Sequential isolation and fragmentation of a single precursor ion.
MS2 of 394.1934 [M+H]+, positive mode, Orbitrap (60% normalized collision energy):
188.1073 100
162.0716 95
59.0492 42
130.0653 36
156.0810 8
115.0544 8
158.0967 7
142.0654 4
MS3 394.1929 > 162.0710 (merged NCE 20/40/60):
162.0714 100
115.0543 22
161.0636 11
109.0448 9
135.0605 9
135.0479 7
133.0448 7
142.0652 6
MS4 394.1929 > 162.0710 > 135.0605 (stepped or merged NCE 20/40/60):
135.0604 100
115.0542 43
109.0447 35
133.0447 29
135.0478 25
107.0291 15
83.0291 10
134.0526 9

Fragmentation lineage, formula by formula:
C23H25FN3O2+ -(C13H16N2O2)-> C10H9FN+ -(CHN)-> C9H8F+
1. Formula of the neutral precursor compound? C23H24FN3O2
2. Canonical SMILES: COCCn1cc(CC(=O)NCCc2c[nH]c3ccc(F)cc23)c2ccccc21
